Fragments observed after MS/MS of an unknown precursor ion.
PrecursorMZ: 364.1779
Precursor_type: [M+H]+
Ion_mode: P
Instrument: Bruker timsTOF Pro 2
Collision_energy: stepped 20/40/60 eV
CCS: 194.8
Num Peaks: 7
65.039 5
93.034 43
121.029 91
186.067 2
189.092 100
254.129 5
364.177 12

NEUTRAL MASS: 363.1695
PRECURSOR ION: C20H22N5O2+
FRAGMENTS: 254.129 C15H16N3O+, 189.092 C12H13O2+, 121.029 C7H5O2+, 93.034 C6H5O+, 65.039 C5H5+
FORMULA: C20H21N5O2
RDBE: 13
GROUPS: amide, benzene ring, pyrazole
SMILES: Cc1ccc(-n2nccc2NC(=O)c2cccc(OC3CCCC3)c2)nn1
